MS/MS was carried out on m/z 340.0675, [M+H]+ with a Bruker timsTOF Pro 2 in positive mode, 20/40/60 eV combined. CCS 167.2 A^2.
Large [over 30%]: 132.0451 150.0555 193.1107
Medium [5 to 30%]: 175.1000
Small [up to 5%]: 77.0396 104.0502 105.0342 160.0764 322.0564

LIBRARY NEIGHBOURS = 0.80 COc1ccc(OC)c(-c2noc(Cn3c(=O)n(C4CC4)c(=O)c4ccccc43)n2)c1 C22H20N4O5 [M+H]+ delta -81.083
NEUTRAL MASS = 339.0599
FORMULA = C15H17NO4S2
SMILES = CCCCN(c1ccccc1C(=O)O)S(=O)(=O)c1ccsc1
NAME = 2-(N-butylthiophene-3-sulfonamido)benzoic acid
